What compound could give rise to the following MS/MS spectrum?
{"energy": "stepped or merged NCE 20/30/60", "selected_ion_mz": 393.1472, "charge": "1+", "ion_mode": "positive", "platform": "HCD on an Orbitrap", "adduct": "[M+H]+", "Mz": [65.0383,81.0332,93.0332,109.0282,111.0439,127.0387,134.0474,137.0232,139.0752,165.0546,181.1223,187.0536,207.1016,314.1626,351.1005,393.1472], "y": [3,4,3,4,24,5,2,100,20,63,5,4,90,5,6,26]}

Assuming [M+H]+, what neutral mass results? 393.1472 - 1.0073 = 392.1399 Da.
We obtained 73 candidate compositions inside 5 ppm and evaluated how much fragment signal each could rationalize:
C16H22F2N2O7 +1.1 ppm, 99%
C17H26F2N2O2S2 -1.2 ppm, 100%
C19H24N2O5S -1.7 ppm, 100%
C17H18F2N6O3 -2.3 ppm, 99%
Tied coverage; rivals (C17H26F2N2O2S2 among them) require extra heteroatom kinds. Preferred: C19H24N2O5S, -1.7 ppm, RDBE 9.
Observed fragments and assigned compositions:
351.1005 C16H19N2O5S+, loss of propene (C3H6)
207.1016 C12H15O3+, loss of C7H10N2O2S
181.1223 C11H17O2+, loss of C8H8N2O3S
165.0546 C9H9O3+, loss of C10H16N2O2S
139.0752 C8H11O2+, loss of C11H14N2O3S
Cleaved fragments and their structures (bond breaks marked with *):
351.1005 *Oc1ccc(C(=O)Nc2cccc(NS(C)(=O)=O)c2)cc1OCC
207.1016 *C(=O)c1ccc(OCCC)c(OCC)c1
181.1223 *c1ccc(OCCC)c(OCC)c1
165.0546 *Oc1ccc(C(*)=O)cc1OCC
Structure: CCCOc1ccc(C(=O)Nc2cccc(NS(C)(=O)=O)c2)cc1OCC (C19H24N2O5S).
